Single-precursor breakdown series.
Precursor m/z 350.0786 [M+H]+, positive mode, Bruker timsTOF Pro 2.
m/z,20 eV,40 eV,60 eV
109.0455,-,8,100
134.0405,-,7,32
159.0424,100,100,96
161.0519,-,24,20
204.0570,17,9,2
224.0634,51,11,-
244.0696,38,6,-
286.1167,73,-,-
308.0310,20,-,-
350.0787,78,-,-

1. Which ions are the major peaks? 308.0310 C10H9F3N3O3S+; 159.0424 C8H6F3+
2. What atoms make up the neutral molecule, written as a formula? C13H14F3N3O3S
3. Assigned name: 4-propyl-5-{[2-(trifluoromethyl)phenyl]methanesulfonyl}-4H-1,2,4-triazol-3-ol
4. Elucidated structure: CCCn1c(O)nnc1S(=O)(=O)Cc1ccccc1C(F)(F)F
